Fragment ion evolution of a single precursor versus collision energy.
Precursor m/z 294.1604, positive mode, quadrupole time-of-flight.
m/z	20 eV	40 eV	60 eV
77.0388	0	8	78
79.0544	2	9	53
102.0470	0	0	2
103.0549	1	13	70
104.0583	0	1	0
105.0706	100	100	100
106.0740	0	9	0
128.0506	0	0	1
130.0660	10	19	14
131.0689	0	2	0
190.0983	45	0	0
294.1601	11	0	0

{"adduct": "[M+H]+", "formula": "C18H19N3O", "smiles": "c1ccccc1C(C)NC(=O)NC(C)c1ccc(C#N)cc1"}
